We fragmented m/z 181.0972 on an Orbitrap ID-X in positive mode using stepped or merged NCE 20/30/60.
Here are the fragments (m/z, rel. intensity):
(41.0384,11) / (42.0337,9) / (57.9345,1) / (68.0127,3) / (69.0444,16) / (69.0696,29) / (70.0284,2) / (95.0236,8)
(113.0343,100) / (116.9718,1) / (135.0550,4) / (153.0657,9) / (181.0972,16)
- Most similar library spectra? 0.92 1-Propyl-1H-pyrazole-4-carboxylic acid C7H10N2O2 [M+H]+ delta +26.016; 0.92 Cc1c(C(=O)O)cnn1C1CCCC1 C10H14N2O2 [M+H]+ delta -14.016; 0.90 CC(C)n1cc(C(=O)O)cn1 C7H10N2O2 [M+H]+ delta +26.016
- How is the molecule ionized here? [M+H]+
- Candidate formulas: C9H12N2O2 (+0.3 ppm)
- Formula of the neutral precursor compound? C9H12N2O2
- Top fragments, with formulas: 153.0657 C7H9N2O2+, 113.0343 C4H5N2O2+, 69.0696 C5H9+, 69.0444 C3H5N2+, 41.0384 C3H5+
- Can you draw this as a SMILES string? O=C(O)c1cnn(C2CCCC2)c1
